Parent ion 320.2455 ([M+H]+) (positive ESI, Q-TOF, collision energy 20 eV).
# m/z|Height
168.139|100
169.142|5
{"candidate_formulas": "C14H30FN5O2 (-0.4 ppm), C16H34ClN3O (-2.6 ppm), C17H29N5O (+3.2 ppm), C17H37NS2 (+4.6 ppm), C14H33N5OS (-7.4 ppm); 7 CHNOPSFCl formulas within 10 ppm", "formula": "C17H29N5O", "fragments": "168.139 C10H18NO+", "smiles": "CC(c1nnnn1C1CCCCC1)N1CCC2OCCCC2C1"}
